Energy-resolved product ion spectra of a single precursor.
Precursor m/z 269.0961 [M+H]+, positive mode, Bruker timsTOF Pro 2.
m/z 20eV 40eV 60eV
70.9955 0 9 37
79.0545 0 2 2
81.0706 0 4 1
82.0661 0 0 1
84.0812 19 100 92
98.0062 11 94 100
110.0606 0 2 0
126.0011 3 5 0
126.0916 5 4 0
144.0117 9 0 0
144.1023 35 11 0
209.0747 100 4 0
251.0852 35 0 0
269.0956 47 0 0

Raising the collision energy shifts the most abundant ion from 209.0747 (C10H13N2OS+) to 98.0062 (C4H4NS+).
Formula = C12H16N2O3S
Smiles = O=C(O)CC1CCCCN1C(=O)Cc1cscn1
